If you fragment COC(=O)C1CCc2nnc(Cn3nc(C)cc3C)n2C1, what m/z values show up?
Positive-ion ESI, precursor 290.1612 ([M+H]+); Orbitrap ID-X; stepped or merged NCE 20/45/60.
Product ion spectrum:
ABUNDANT (above 30% of base peak): 109.0759, 290.1617
LESS ABUNDANT (5-30%): 55.0177, 122.0712, 134.0712, 135.0791, 150.0662, 182.0926, 194.0927
LOW ABUNDANCE (below 5%): 95.0602, 96.0442, 162.0663
